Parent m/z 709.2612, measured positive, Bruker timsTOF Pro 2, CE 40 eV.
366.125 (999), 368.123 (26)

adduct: [2M+Na]+
formula: C18H21N3O2S
rdbe: 10
